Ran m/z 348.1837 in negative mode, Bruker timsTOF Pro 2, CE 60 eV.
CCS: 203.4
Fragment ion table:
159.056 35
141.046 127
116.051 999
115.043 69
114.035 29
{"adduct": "[M-H]-", "formula": "C20H23N5O", "fragments": "159.056 C9H7N2O-; 141.046 C9H5N2-; 116.051 C8H6N-; 115.043 C8H5N-", "groups": "amide, benzene ring, indole, piperidine, pyrimidine", "smiles": "Cc1cc(N2CCC(NC(=O)c3ccc4cc[nH]c4c3)CC2)nc(C)n1"}
